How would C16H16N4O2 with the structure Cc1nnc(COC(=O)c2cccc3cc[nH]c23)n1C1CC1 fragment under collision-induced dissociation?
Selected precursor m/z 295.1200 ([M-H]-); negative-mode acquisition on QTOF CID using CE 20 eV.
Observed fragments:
# 0-5%
144.047 [C9H6NO-] 224.080
# 5-30%
160.041 [C9H6NO2-]
# 30-100%
116.050 [C8H6N-] 172.040 [C10H6NO2-] 295.120 [C16H15N4O2-]
